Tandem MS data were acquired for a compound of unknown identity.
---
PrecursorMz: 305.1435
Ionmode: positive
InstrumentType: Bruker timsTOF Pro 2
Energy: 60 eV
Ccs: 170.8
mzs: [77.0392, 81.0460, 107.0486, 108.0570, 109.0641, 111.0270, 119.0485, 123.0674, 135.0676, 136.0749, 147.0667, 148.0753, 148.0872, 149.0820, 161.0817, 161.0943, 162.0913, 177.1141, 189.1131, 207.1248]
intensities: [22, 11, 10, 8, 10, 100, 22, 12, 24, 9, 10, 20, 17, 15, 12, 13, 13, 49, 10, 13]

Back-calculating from [M+H]+, 305.1435 - 1.0073 yields a neutral mass of 304.1362 Da.
With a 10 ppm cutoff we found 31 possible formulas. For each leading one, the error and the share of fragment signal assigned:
C15H20N4OS +1.5 ppm, 100%
C12H21FN4O2S -2.3 ppm, 92%
C13H25N2O2PS -4.0 ppm, 100%
C14H25ClN2OS -4.6 ppm, 80%
C8H17FN10S +6.5 ppm, 98%
Tied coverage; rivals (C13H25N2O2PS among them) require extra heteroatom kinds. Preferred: C15H20N4OS, +1.5 ppm, RDBE 8.
Product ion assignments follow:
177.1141 C9H13N4+, loss of C6H8OS
149.0820 C7H9N4+, loss of C8H12OS
148.0872 C8H10N3+, loss of C7H11NOS
135.0676 C6H7N4+, loss of C9H14OS
111.0270 C6H7S+, loss of C9H14N4O
Fragment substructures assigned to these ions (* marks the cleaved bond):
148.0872 *c1cc(N2CCCC2*)ncn1
111.0270 *CCc1cccs1
Output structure OCC1CCCN1c1cc(NCCc2cccs2)ncn1, formula C15H20N4OS.
